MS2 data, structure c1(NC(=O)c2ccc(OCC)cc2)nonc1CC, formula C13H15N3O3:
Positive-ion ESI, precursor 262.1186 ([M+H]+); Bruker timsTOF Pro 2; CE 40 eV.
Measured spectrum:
abundant (> 30 %): 121.030
less abundant (5–30 %): 93.034 149.061
